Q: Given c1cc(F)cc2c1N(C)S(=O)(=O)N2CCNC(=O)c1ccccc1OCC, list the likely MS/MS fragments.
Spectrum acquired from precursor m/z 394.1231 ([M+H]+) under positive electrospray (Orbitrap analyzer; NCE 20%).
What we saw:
S (over 30%)	149.0596
M (5 to 30%)	394.1230; 165.0822; 121.0647
